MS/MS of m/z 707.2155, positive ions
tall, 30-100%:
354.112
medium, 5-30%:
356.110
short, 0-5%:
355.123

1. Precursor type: [2M+H]+
2. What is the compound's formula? C15H19N3O5S
3. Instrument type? Bruker timsTOF Pro 2
4. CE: 20 eV
5. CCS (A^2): 255.7
